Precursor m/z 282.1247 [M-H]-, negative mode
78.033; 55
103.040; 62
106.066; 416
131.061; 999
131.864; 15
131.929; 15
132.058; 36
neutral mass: 283.1321
candidate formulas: C16H17N3O2 (-0.4 ppm), C7H19FN7O2P (-0.7 ppm), C8H21N5O4S (+1.9 ppm), C15H22ClNO2 (-6.8 ppm); 22 CHNOPSFCl formulas within 10 ppm
formula: C16H17N3O2
fragments: 131.061 C8H7N2-; 106.066 C7H8N-; 78.033 C5H4N-
groups: amide, benzene ring, pyridine
smiles: Cc1cccc(NC(=O)CCc2ccncc2)c1C(N)=O
instrument: Bruker timsTOF Pro 2
collision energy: 60 eV
ccs: 191.4
